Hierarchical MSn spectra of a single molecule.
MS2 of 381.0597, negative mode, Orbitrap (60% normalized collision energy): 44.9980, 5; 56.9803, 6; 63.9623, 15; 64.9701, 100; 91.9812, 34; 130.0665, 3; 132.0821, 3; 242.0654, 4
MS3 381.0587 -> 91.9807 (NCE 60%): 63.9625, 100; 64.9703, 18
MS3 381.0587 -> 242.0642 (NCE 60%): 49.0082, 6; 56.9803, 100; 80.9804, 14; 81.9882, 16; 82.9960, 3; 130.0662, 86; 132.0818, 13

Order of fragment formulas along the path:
C16H17N2O5S2- -(C15H15NO3S)-> CH2NO2S-
C16H17N2O5S2- -(C2H5NO4S)-> C14H12NOS-
Adduct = [M+HCOO]-
Formula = C15H16N2O3S2
Smiles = O=C(c1cc(S(=O)(=O)NC)cs1)N1CCc2cccc(C)c21
